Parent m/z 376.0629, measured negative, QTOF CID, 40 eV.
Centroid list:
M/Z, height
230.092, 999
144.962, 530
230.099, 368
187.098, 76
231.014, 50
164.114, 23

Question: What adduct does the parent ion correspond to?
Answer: [M-H]-
Question: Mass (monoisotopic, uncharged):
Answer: 377.0698
Question: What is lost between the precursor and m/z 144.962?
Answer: C12H13N3O2
Question: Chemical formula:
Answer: C18H17Cl2N3O2
Question: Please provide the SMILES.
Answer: NC(=O)c1ccc(N2CCCC2)c(NC(=O)c2cc(Cl)ccc2Cl)c1
